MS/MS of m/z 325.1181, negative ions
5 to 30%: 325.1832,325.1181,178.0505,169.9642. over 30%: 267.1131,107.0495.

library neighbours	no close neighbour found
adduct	[M-H]-
formula	C18H18N2O4
smiles	Cc1cccc(OCC(=O)Nc2ccc3c(c2)C(=O)NCCO3)c1
instrument	Orbitrap ID-X
collision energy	NCE 30%
